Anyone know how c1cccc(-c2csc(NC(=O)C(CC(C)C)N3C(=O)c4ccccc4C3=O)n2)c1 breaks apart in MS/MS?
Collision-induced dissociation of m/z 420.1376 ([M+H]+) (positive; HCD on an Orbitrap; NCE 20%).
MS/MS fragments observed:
mass/charge height assignment
420.138 100.0 C23H22N3O3S+
402.128 4.2 C23H20N3O2S+
374.132 2.4 C22H20N3OS+
216.102 94.9 C13H14NO2+
177.048 17.1 C9H9N2S+
160.039 24.1 C9H6NO2+
